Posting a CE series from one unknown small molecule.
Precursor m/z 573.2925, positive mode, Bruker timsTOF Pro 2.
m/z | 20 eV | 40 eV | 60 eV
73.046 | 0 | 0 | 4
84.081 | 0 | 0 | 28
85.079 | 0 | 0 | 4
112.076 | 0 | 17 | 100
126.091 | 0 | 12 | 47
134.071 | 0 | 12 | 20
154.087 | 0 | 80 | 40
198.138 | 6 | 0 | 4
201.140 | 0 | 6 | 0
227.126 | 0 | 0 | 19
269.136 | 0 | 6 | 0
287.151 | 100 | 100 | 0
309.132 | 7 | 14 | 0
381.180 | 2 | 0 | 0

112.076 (C6H10NO+) becomes the base peak at high energy, while 287.151 (C15H19N4O2+) holds that role at low energy.
Ionized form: [2M+H]+. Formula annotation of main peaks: 287.151 C15H19N4O2+; 154.087 C8H12NO2+; 134.071 C7H8N3+; 126.091 C7H12NO+; 112.076 C6H10NO+; 84.081 C5H10N+. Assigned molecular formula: C15H18N4O2. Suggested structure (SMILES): CC(=O)N1CCCC(C(=O)Nc2ccc3c[nH]nc3c2)C1.
